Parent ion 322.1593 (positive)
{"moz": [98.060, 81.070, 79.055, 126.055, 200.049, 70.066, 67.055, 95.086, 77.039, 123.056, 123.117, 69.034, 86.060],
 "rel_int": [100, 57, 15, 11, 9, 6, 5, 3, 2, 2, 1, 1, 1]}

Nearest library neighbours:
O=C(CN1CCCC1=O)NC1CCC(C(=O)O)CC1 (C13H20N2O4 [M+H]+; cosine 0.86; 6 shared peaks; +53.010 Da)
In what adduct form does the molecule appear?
[M+H]+
Chemical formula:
C16H23N3O2S
Determine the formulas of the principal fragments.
200.049 C7H10N3O2S+, 98.060 C5H8NO+, 81.070 C6H9+, 79.055 C6H7+, 70.066 C4H8N+, 67.055 C5H7+
Number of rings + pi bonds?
7
Compound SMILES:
C=CCC1(CSc2nnc(CN3CCCC3=O)o2)CCCC1
Instrument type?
Bruker timsTOF Pro 2
Collision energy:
40 eV
Collision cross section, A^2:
182.3
